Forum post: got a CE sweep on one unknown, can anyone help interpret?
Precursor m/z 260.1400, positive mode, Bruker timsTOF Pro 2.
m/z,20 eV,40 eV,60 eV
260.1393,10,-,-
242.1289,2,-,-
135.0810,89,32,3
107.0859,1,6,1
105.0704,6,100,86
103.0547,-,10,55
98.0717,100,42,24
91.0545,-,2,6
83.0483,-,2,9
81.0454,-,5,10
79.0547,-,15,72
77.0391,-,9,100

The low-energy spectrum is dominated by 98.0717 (C4H8N3+), the high-energy spectrum by 77.0391 (C6H5+).
adduct: [M+H]+
fragments: 135.0810 C9H11O+, 105.0704 C8H9+, 103.0547 C8H7+, 98.0717 C4H8N3+, 81.0454 C4H5N2+, 79.0547 C6H7+, 77.0391 C6H5+
formula: C14H17N3O2
smiles: COc1ccc(C)cc1CC(=O)Nc1ccn(C)n1
